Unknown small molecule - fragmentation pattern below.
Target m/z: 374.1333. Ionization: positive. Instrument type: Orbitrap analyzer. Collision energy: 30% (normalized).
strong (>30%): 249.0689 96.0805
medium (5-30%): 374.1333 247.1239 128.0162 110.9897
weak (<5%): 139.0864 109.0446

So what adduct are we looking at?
[M+H]+
What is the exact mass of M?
373.1260
For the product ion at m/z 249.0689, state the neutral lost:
C7H8FN
What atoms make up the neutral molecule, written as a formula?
C19H20FN3O2S
What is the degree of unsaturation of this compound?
11
Report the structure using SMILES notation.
O=C(NC1CC2CC1N(C(=O)NCc1cccc(F)c1)C2)c1cccs1
Q: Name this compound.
N-[(3-FLUOROPHENYL)METHYL]-6-(THIOPHENE-2-AMIDO)-2-AZABICYCLO[2.2.1]HEPTANE-2-CARBOXAMIDE
